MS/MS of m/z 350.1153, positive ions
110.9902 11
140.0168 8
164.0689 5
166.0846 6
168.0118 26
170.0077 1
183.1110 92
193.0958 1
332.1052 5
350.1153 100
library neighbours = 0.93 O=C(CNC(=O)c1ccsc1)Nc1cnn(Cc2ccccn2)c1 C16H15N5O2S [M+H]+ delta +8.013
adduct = [M+H]+
neutral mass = 349.1072
candidate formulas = C14H18F3N3O2S (+2.4 ppm), C11H14F3N7O3 (-8.6 ppm), C13H17F6NO3 (-9.3 ppm); 89 CHNOPSFCl formulas within 10 ppm
formula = C14H18F3N3O2S
precursor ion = C14H19F3N3O2S+
fragments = 332.1052 C14H17F3N3OS+; 183.1110 C7H14F3N2+; 168.0118 C7H6NO2S+; 166.0846 C7H11F3N+; 164.0689 C7H9F3N+; 140.0168 C6H6NOS+; 110.9902 C5H3OS+
smiles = O=C(CNC(=O)c1ccsc1)NCC1CCN(CC(F)(F)F)C1
name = 2-[(thiophen-3-yl)formamido]-N-{[1-(2,2,2-trifluoroethyl)pyrrolidin-3-yl]methyl}acetamide
instrument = Bruker timsTOF Pro 2
collision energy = 20 eV
ccs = 167.9
